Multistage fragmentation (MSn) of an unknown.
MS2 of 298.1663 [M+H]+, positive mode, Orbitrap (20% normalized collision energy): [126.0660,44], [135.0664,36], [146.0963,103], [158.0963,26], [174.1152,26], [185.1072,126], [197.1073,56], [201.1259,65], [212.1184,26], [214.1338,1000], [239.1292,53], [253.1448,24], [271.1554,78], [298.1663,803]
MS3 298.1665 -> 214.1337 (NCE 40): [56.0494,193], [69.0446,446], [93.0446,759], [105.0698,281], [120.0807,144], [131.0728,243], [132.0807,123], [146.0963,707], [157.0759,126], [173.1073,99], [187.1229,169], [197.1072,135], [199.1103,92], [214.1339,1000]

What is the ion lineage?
C16H20N5O+ -(C3H4N2O)-> C13H16N3+
formula: C16H19N5O
smiles: Cc1ccc(C)c(-n2ncc(NCc3noc(C)n3)c2C)c1
